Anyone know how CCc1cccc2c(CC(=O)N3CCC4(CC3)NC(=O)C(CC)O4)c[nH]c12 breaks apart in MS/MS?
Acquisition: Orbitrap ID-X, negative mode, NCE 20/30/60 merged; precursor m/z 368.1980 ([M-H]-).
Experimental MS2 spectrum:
368.1975 = 100% = C21H26N3O3-; 310.1556 = 27% = C18H20N3O2-; 282.1602 = 2% = C17H20N3O-; 213.1027 = 6% = C13H13N2O-; 201.1026 = 69% = C12H13N2O-; 184.0762 = 7% = C12H10NO-; 183.1132 = 13% = C9H15N2O2-; 174.0918 = 3% = C11H12NO-; 166.0868 = 3% = C9H12NO2-; 158.0969 = 12% = C11H12N-; 156.0812 = 3% = C11H10N-; 154.0868 = 46% = C8H12NO2-; 108.0450 = 20% = C6H6NO-; 96.0449 = 41% = C5H6NO-; 68.0500 = 18% = C4H6N-; 52.0187 = 6% = C3H2N-; 41.9981 = 27% = CNO-
